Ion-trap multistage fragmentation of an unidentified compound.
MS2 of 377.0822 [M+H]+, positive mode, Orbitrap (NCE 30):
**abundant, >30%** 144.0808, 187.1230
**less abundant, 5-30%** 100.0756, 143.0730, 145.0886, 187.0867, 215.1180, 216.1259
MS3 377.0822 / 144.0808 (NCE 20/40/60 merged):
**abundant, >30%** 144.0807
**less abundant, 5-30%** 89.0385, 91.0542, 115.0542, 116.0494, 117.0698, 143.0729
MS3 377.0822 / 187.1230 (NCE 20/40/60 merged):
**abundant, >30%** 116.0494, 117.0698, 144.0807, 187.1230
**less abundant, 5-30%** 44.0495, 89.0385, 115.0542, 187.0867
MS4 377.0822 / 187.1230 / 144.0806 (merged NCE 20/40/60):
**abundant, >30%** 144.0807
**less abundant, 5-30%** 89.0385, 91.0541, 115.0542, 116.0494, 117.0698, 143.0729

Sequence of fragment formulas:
C19H19Cl2N2O2+, minus C9H9Cl2NO2 gives C10H10N+
C19H19Cl2N2O2+, minus C7H4Cl2O2 gives C12H15N2+, minus C2H5N gives C10H10N+
Question: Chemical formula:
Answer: C19H18Cl2N2O2
Question: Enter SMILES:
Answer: CC(Oc1ccc(Cl)cc1Cl)C(=O)NN=C1CCCc2ccccc21
